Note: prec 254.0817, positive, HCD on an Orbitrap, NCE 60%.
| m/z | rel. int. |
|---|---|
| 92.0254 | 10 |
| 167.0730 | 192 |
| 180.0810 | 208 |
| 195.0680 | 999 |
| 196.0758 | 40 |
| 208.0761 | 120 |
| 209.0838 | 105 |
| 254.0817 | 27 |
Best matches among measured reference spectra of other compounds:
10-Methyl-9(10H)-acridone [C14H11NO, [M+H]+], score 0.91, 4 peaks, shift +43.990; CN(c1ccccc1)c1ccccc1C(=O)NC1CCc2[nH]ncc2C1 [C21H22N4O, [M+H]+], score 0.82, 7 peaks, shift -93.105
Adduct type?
[M+H]+
What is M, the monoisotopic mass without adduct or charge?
253.0739
Formula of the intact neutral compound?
C15H11NO3
Fragment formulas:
195.0680 C13H9NO+, 180.0810 C13H10N+, 167.0730 C12H9N+
What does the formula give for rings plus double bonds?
11
Structural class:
Organoheterocyclic compounds > Quinolines and derivatives > Benzoquinolines
What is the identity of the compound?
Cridanimod
Give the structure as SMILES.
O=C(O)Cn1c2ccccc2c(=O)c2ccccc21
